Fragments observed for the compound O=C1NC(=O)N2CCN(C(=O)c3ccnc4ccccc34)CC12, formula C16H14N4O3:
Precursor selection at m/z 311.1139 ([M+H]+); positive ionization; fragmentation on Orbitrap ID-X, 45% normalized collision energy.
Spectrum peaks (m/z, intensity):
83.060 | 0.02 = C4H7N2+ / 95.060 | 0.05 = C5H7N2+ / 127.050 | 0.02 = C5H7N2O2+ / 128.049 | 0.41 = C9H6N+ / 129.057 | 0.67 = C9H7N+ / 130.065 | 1.00 = C9H8N+ /
133.052 | 0.05 / 146.060 | 0.03 / 156.044 | 0.86 = C10H6NO+ / 157.052 | 0.02 = C10H7NO+ / 158.060 | 0.07 = C10H8NO+ / 166.061 | 0.05 = C7H8N3O2+ /
183.092 | 0.02 = C12H11N2+ / 185.071 | 0.06 = C11H9N2O+ / 211.087 | 0.02 = C13H11N2O+ / 240.114 | 0.03 = C14H14N3O+ / 283.119 | 0.03 = C15H15N4O2+ / 311.114 | 0.34 = C16H15N4O3+
